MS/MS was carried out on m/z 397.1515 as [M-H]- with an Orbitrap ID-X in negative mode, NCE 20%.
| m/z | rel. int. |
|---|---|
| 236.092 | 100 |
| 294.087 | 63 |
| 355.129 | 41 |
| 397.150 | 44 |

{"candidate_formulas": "C18H24F2N4O2S (-0.1 ppm), C20H22N4O5 (-0.6 ppm), C23H21F3N2O (-4.6 ppm); 60 CHNOPSFCl formulas within 5 ppm", "formula": "C20H22N4O5", "precursor_ion": "C20H21N4O5-", "fragments": "294.087 C16H12N3O3-; 236.092 C12H14NO4-", "class": "Phenylpropanoids and polyketides > Depsides and depsidones", "groups": "ester; amide; guanidine; benzene ring", "smiles": "CN(C)C(=O)COC(=O)Cc1ccc(OC(=O)c2ccc(N=C(N)N)cc2)cc1", "name": "Camostat Mesilate"}
